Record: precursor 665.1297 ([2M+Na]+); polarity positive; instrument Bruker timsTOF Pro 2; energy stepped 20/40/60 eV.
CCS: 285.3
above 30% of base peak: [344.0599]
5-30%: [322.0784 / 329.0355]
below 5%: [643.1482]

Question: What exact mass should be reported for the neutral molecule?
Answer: 321.0696
Question: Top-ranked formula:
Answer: C13H12FN5O2S
